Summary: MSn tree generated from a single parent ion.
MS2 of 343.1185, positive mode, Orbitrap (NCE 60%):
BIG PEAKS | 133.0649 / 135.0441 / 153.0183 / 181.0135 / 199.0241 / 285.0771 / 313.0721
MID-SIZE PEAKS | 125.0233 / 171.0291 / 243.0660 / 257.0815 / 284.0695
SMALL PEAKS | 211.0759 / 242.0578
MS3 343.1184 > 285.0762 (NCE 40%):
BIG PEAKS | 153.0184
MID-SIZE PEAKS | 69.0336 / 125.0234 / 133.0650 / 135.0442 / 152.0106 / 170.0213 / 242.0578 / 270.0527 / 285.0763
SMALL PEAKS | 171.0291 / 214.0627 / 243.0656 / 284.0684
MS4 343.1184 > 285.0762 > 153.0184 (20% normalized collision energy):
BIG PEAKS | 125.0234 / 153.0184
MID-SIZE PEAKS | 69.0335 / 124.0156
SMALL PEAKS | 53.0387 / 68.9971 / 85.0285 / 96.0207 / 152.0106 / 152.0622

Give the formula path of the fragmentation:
C19H19O6+ -(C3H6O)-> C16H13O5+
adduct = [M+H]+
formula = C19H18O6
class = O-methylated flavonoids
smiles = COc1ccc(-c2cc(=O)c3c(OC)cc(OC)c(OC)c3o2)cc1
name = 6-Demethoxytangeretin
reported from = Citrus reticulata, Citrus deliciosa, Citrus medica, among others
